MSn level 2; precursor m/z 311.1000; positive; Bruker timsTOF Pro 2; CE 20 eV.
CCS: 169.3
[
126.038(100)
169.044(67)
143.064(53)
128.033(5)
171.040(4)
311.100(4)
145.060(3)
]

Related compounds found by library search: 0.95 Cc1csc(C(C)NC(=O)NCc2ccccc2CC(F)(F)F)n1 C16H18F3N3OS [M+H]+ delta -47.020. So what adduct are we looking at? [M+H]+. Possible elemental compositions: C13H18N4OS2 (+1.7 ppm), C12H15ClN6O2 (-5.7 ppm), C14H21Cl2FO2 (+7.9 ppm); 58 CHNOPSFCl formulas within 10 ppm. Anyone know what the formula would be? C13H18N4OS2. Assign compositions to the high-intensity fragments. 169.044 C7H9N2OS+, 143.064 C6H11N2S+, 126.038 C6H8NS+. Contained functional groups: urea, thiazole. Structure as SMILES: Cc1csc(C(C)NC(=O)NC(C)c2nc(C)cs2)n1.
